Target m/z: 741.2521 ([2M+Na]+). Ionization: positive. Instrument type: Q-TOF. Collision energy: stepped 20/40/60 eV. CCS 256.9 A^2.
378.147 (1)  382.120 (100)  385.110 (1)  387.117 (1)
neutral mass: 359.1304
formula: C18H21N3O3S
rdbe: 10
